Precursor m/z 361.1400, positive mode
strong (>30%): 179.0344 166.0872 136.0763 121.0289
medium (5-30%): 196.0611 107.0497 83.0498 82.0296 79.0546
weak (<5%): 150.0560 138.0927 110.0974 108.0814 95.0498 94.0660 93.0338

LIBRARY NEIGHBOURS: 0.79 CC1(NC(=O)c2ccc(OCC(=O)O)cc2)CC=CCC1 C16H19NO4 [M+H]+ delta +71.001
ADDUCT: [M+H]+
FORMULA: C18H20N2O6
FRAGMENTS: 196.0611 C9H10NO4+, 179.0344 C9H7O4+, 166.0872 C9H12NO2+, 136.0763 C8H10NO+, 121.0289 C7H5O2+, 107.0497 C7H7O+, 83.0498 C5H7O+, 82.0296 C4H4NO+
RDBE: 10
SMILES: Cc1cc(C2(NC(=O)c3ccc(OCC(=O)O)cc3)CCOCC2)on1
INSTRUMENT: Bruker timsTOF Pro 2
COLLISION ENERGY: 40 eV
CCS: 189.2
